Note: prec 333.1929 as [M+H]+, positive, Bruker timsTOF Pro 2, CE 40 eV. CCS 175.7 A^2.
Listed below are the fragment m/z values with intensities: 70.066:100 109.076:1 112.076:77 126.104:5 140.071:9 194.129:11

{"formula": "C17H24N4O3", "smiles": "CC(=O)N1CCCC1C(=O)N1CCC(c2noc(C3CC3)n2)CC1"}
